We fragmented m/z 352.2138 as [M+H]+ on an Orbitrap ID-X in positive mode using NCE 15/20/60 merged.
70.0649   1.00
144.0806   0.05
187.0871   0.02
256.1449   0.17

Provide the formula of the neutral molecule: C20H25N5O
Which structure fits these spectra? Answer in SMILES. c12ccccc1c(CCNC(=O)N1CCCC1c1c(C)n[nH]c1C)c[nH]2
